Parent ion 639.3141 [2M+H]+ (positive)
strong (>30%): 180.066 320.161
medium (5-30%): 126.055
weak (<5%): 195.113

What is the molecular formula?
C16H21N3O4
Major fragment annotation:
320.161 C16H22N3O4+; 195.113 C10H15N2O2+; 180.066 C9H10NO3+; 126.055 C6H8NO2+
Structural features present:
amide; lactam; pyridine; piperidine
Best-matching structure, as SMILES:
c1c(O)cc(C)n(CCC(=O)N2CCCC3C(=O)NCC32)c1=O
Instrument:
Bruker timsTOF Pro 2
CE:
40 eV
Collision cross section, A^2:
228.3
